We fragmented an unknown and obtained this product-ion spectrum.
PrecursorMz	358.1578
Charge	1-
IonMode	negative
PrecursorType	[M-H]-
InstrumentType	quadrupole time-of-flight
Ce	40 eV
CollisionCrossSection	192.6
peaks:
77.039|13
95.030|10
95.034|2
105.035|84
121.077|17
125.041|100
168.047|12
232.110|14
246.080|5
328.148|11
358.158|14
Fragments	168.047 C8H7FNO2-; 125.041 C7H6FO-; 121.077 C7H9N2-; 105.035 C7H5O-; 77.039 C6H5-
Formula	C19H22FN3O3
Smiles	O=C(NC1CCOC1c1cnn(CC2CC2)c1)c1ccc(CO)c(F)c1
Name	N-[(2R,3S)-2-[1-(cyclopropylmethyl)-1H-pyrazol-4-yl]oxolan-3-yl]-3-fluoro-4-(hydroxymethyl)benzamide
